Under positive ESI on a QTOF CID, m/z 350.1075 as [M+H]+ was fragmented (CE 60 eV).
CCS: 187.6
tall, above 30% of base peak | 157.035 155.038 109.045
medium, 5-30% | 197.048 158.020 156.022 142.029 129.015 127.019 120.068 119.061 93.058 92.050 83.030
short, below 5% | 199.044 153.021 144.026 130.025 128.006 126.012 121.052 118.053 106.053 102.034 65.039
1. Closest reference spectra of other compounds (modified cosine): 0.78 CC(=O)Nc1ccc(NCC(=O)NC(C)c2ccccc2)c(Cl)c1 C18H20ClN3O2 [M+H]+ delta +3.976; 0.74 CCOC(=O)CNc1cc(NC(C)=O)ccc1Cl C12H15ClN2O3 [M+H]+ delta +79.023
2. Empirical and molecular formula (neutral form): C17H17ClFN3O2
3. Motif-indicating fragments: 109.045 = fluorobenzyl
4. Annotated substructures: amide, aniline nitrogen, benzene ring, aryl fluoride, aryl chloride
5. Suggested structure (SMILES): CC(=O)Nc1ccc(NCC(=O)NCc2ccccc2F)c(Cl)c1
